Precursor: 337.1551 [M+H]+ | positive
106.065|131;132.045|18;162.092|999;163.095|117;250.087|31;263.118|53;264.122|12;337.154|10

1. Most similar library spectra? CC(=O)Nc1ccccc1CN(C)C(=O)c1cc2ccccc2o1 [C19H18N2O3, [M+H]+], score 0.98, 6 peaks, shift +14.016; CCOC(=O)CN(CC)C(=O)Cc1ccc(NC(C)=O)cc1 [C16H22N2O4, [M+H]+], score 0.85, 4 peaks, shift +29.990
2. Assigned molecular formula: C20H20N2O3
3. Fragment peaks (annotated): 263.118 C17H15N2O+, 250.087 C16H12NO2+, 162.092 C10H12NO+, 106.065 C7H8N+
4. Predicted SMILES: CCC(=O)Nc1ccccc1CN(C)C(=O)c1cc2ccccc2o1
5. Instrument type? Bruker timsTOF Pro 2
6. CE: 20 eV
7. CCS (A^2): 182.0
